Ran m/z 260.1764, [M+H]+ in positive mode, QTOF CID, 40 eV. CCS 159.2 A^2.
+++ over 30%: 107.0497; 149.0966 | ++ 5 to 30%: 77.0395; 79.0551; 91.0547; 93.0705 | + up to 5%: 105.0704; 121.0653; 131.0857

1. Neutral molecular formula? C15H21N3O
2. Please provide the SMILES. n1ccn(CCNCc2cccc(OCCC)c2)c1
3. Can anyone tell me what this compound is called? [2-(1H-imidazol-1-yl)ethyl][(3-propoxyphenyl)methyl]amine
